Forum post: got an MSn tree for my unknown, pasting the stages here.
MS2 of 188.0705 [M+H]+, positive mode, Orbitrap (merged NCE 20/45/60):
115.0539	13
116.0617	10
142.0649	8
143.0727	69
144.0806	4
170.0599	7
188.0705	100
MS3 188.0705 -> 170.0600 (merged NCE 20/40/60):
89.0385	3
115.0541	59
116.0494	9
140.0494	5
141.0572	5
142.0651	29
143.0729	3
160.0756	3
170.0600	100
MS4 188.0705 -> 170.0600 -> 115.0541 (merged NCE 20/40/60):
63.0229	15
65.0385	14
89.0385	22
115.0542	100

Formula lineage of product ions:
C11H10NO2+ -(H2O)-> C11H8NO+ -(C2HNO)-> C9H7+
Q: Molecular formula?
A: C11H9NO2
Q: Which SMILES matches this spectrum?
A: O=C(O)Cc1cncc2ccccc12
Q: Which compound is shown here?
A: 2-(isoquinolin-4-yl)acetic acid
